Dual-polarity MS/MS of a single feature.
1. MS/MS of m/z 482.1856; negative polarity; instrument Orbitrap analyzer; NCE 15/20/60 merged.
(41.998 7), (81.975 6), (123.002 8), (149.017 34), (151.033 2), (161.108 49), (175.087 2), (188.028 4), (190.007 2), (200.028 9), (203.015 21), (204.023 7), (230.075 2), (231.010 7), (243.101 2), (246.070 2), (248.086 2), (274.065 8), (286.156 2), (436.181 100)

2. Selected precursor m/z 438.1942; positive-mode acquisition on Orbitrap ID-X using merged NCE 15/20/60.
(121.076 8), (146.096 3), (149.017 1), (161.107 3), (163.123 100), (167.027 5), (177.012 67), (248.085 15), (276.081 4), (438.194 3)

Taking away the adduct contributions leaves 437.1874 from 482.1856 as [M+HCOO]-, 437.1869 from 438.1942 as [M+H]+.
1. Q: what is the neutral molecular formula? C23H27N5O2S
2. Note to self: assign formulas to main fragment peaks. from the [M+HCOO]- precursor, 436.181 C23H26N5O2S-, 274.065 C13H12N3O2S-, 200.028 C10H6N3S-, 161.108 C10H13N2-, 149.017 C7H5N2S-
3. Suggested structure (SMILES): CCCC(NC(=O)c1cnc2snc(C)c2c1)C(=O)Nc1cccc(N2CCCC2)c1
